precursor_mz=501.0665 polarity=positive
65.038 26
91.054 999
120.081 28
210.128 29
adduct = [M+H]+
formula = C23H21IN2O3
precursor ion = C23H22IN2O3+
fragments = 91.054 C7H7+
diagnostic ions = 120.081 = phenylalanine immonium, 91.054 = benzyl/tropylium
smiles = O=C(O)c1cc(I)ccc1NC(=O)C(Cc1ccccc1)NCc1ccccc1
instrument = Orbitrap ID-X
collision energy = NCE 60
